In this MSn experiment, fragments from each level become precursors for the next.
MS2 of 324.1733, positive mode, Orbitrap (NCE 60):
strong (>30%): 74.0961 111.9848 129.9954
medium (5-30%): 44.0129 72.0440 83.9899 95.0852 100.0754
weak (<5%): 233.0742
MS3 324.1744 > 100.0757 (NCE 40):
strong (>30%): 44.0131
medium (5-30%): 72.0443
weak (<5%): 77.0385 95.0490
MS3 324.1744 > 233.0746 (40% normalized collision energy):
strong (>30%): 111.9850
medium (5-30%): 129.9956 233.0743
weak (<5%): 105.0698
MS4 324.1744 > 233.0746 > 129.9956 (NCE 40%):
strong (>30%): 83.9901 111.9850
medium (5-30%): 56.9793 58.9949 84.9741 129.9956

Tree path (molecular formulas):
C16H26N3O2S+ -(C11H16N2OS)-> C5H10NO+
C16H26N3O2S+ -(C4H13NO)-> C12H13N2OS+
ADDUCT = [M+H]+
FORMULA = C16H25N3O2S
SMILES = CCN(CC)C(=O)CCC1CCN(C(=O)c2ccsn2)CC1
